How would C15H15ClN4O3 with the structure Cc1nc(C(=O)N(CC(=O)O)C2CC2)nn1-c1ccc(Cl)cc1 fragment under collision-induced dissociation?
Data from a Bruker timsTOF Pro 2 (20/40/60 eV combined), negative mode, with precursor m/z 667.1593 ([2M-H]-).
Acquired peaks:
strong (>30%): 333.076 [C15H14ClN4O3-]
medium (5-30%): 261.091 [C13H14ClN4-] 192.033 [C9H7ClN3-]
CCS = 242.1
